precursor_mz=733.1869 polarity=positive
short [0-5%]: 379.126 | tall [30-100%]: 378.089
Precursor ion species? [2M+Na]+. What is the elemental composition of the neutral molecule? C18H17N3O3S. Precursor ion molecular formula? C36H34N6NaO6S2+. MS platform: Bruker timsTOF Pro 2. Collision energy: 20/40/60 eV combined. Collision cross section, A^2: 247.8.
